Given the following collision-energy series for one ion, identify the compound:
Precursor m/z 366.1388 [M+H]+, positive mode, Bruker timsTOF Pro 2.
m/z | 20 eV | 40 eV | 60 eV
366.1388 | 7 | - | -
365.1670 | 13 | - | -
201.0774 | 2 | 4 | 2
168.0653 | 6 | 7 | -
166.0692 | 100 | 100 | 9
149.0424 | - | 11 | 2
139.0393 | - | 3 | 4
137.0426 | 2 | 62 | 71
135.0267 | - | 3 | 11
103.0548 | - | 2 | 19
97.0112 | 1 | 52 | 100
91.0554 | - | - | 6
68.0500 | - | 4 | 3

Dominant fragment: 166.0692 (C9H12NS+) at low energy, 97.0112 (C5H5S+) at high energy.
1. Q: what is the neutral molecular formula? C19H19N5OS
2. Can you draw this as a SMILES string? Cn1c(=O)c2ccccc2n2c(CN3CCCC3c3ccsc3)nnc12
